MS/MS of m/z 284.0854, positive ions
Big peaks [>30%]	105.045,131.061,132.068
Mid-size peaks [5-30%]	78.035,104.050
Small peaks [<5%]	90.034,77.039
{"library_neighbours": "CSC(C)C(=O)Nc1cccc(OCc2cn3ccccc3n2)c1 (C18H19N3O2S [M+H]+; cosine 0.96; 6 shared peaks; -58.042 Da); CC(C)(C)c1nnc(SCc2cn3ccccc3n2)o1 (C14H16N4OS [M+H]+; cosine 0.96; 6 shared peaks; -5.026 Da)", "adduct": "[M+H]+", "candidate_formulas": "C15H13N3OS (+0.7 ppm), C7H14F5N3OS (+1.2 ppm), C11H13N3O6 (-8.2 ppm), C10H19FNO3PS (-9.2 ppm); 34 CHNOPSFCl formulas within 10 ppm", "formula": "C15H13N3OS", "precursor_ion": "C15H14N3OS+", "rdbe": "11", "smiles": "NC(=O)c1ccc(SCc2cn3ccccc3n2)cc1", "name": "4-[({imidazo[1,2-a]pyridin-2-yl}methyl)sulfanyl]benzamide", "instrument": "Bruker timsTOF Pro 2", "collision_energy": "60 eV", "ccs": "160.7"}
